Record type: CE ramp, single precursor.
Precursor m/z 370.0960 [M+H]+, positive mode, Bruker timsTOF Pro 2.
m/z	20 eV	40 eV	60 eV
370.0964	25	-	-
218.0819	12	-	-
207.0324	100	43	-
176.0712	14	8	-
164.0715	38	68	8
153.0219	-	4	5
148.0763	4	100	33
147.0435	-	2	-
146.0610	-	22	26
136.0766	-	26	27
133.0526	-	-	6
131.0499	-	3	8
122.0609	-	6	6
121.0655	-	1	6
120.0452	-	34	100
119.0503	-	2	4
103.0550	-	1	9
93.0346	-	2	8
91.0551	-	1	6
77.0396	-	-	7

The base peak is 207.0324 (C10H8ClN2O+) when the collision energy is low and 120.0452 (C7H6NO+) when it is high.
FRAGMENTS: 207.0324 C10H8ClN2O+; 176.0712 C10H10NO2+; 164.0715 C9H10NO2+; 148.0763 C9H10NO+; 146.0610 C9H8NO+; 136.0766 C8H10NO+; 120.0452 C7H6NO+
FORMULA: C19H16ClN3O3
SMILES: c1cc(Cl)cc(-c2noc(CCN3C(=O)C(C)Oc4ccccc43)n2)c1
